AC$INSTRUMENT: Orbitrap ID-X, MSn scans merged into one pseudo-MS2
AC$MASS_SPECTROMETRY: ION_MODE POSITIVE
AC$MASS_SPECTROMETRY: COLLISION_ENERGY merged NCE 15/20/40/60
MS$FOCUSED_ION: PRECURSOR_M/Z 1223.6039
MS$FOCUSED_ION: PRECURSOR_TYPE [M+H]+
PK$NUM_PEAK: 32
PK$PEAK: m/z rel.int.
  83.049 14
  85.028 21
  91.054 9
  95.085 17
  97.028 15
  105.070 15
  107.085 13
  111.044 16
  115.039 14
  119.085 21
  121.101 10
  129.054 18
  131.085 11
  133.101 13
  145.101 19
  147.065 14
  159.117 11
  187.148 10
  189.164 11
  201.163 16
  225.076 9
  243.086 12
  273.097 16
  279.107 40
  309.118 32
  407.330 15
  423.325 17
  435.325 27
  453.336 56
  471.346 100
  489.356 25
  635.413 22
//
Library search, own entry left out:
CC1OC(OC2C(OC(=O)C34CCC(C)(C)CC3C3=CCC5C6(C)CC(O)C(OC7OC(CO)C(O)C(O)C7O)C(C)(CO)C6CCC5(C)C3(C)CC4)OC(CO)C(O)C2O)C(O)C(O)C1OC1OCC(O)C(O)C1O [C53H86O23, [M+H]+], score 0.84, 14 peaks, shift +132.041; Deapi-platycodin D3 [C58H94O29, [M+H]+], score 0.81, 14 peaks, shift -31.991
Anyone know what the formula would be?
C58H94O27
Which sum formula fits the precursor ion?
C58H95O27+
Assign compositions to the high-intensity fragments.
635.413 C36H59O9+, 309.118 C12H21O9+, 279.107 C11H19O8+, 273.097 C12H17O7+, 147.065 C6H11O4+, 129.054 C6H9O3+, 97.028 C5H5O2+, 85.028 C4H5O2+
Predicted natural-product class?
Terpenoids; Triterpenoids
Present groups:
ester, alcohol, glycoside
Name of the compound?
Polygalasaponin V
What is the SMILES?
C(O)C1OC(OC(=O)C23CCC(C)(C)CC2C2=CCC4C5(C)CC(O)C(OC6OC(CO)C(O)C(O)C6O)C(C)(CO)C5CCC4(C)C2(C)CC3)C(OC2OC(C)C(OC3OCC(O)C(O)C3O)C(OC3OCC(O)(CO)C3O)C2O)C(O)C1O
